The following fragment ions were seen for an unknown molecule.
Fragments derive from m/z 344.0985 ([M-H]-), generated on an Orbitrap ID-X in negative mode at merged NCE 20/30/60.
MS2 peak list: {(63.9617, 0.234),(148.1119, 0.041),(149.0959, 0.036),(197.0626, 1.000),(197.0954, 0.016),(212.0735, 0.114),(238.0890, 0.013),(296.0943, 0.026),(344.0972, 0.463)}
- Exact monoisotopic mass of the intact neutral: 345.1069
- Which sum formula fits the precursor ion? C15H22NO4S2-
- Annotated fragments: 212.0735 C10H14NO2S-; 197.0626 C10H13O2S-; 63.9617 O2S-
- State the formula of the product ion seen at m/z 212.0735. C10H14NO2S-
- Neutral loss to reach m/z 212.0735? C5H8O2S
- Which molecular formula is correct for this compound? C15H23NO4S2
- In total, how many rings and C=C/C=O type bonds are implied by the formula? 5
- What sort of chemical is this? Organic acids and derivatives > Carboxylic acids and derivatives > Amino acids, peptides, and analogues
- Functional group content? carboxylic acid, sulfonamide, thioether, benzene ring
- What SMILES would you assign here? CSCCC(NS(=O)(=O)c1ccc(C(C)(C)C)cc1)C(=O)O
